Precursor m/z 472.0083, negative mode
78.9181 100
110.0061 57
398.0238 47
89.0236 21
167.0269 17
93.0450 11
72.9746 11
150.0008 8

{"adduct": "[M-H]-", "neutral_mass": "473.0157", "formula": "C19H16BrN5O3S", "rdbe": "14", "smiles": "Cn1ncc(Br)c1C(=O)Oc1cccc(C=NNC(=O)CSc2ccccn2)c1", "instrument": "Orbitrap ID-X", "collision_energy": "30% (normalized)"}
